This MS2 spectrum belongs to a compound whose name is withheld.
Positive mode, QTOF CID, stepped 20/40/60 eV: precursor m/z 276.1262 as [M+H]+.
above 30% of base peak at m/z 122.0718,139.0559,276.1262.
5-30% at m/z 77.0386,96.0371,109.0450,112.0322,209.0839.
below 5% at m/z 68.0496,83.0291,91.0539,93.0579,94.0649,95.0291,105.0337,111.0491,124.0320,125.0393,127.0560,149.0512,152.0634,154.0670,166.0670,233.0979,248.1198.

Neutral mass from [M+H]+: 276.1262 - 1.0073 = 275.1189 Da.
At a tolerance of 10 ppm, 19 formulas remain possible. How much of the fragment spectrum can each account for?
C10H15F2N5O2 -1.7 ppm, 83%
C13H14FN5O +2.5 ppm, 96%
C11H19FN3O2P -3.5 ppm, 94%
Record: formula C13H14FN5O; mass accuracy +2.5 ppm; RDBE 9; chosen by fragment support.
Fragment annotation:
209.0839 C9H10FN4O+, loss of C4H5N
139.0559 C8H8FO+, loss of C5H7N5
127.0560 C7H8FO+, loss of C6H7N5
109.0450 C7H6F+, loss of C6H9N5O; fluorobenzyl
105.0337 C7H5O+, loss of C6H10FN5
96.0371 C6H5F+, loss of C7H10N5O
77.0386 C6H5+, loss of C7H10FN5O; phenyl
The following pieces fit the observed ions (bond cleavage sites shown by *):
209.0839 *n1nnnc1Cc1ccc(OC)c(F)c1
139.0559 *Cc1ccc(OC)c(F)c1
127.0560 *c1ccc(OC)c(F)c1
109.0450 *Cc1ccc(*)c(F)c1
What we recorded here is 4-{5-[(3-fluoro-4-methoxyphenyl)methyl]-1H-1,2,3,4-tetrazol-1-yl}butanenitrile, with formula C13H14FN5O and SMILES COc1ccc(Cc2nnnn2CCCC#N)cc1F.
